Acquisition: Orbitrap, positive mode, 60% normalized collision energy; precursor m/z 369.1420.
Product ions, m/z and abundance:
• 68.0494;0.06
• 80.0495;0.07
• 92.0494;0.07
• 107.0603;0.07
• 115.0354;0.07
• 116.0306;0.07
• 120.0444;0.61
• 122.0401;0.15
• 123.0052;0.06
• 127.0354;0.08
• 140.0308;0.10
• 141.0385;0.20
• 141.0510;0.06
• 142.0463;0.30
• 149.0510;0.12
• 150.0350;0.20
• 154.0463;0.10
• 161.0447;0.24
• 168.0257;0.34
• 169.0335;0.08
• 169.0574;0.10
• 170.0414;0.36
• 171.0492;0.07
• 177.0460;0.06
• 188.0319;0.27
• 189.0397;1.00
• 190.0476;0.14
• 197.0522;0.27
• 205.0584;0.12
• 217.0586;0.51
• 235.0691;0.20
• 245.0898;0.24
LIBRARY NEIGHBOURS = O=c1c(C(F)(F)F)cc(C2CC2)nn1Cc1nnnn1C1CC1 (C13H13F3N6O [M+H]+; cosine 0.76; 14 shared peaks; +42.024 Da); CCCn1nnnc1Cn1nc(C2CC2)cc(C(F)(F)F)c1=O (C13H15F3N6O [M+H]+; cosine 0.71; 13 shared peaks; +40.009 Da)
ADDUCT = [M+H]+
FORMULA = C18H19F3N2O3
FRAGMENTS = 217.0586 C9H8F3N2O+, 189.0397 C8H6F3NO+, 120.0444 C7H6NO+
SMILES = COc1ccc(OCCCn2nc(C3CC3)cc(C(F)(F)F)c2=O)cc1
